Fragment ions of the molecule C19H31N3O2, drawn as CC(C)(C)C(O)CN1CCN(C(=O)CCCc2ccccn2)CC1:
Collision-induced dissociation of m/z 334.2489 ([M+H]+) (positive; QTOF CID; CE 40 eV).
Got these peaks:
92.050 : 4 / 99.092 : 3 / 120.081 : 84 / 121.040 : 17 / 133.040 : 3 / 148.076 : 100 / 152.083 : 3 / 175.087 : 11 / 176.086 : 5 / 187.181 : 5 / 211.145 : 3 / 218.130 : 5
